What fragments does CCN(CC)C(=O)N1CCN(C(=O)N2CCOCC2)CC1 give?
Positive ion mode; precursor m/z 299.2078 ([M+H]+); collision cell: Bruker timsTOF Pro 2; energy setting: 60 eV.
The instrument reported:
Peak	peak_mz	Rel. Int.	Annotation
1	72.0447	100	C3H6NO+
2	70.0289	59	C3H4NO+
3	100.0759	16	C5H10NO+
4	114.0548	14	C5H8NO2+
CCS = 166.2
